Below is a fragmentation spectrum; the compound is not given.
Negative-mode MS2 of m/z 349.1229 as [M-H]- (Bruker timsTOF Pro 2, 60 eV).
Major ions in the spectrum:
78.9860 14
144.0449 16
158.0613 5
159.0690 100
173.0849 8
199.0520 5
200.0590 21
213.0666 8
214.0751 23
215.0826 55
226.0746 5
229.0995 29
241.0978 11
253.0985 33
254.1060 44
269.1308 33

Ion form [M-H]-; neutral M computed as 349.1229 + 1.0073 = 350.1302.
Within 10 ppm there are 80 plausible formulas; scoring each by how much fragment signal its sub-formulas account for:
C17H22N2O4S +0.4 ppm, 100%
C16H20FN4O2P -1.8 ppm, 100%
C11H23N6O3PS +3.4 ppm, 99%
Coverage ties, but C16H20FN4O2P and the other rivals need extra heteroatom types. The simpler C17H22N2O4S is right (+0.4 ppm; RDBE 8).
Assigned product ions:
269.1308 C16H17N2O2-, loss of CH4O2S
254.1060 C15H14N2O2-, loss of C2H7O2S
253.0985 C15H13N2O2-, loss of C2H8O2S
215.0826 C12H11N2O2-, loss of C5H10O2S
159.0690 C10H9NO-, loss of C7H12NO3S
Q: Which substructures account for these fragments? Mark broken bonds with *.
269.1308 *C1CCCN(C(=O)c2ccc3c(c2)C(C)(C)C(=O)N3)C1
159.0690 *c1ccc2c(c1)C(C)(C)C(=O)N2
Answer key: 5-(3-methanesulfonylpiperidine-1-carbonyl)-3,3-dimethyl-2,3-dihydro-1H-indol-2-one (C17H22N2O4S); SMILES c1cc2c(cc1C(=O)N1CCCC(S(C)(=O)=O)C1)C(C)(C)C(=O)N2
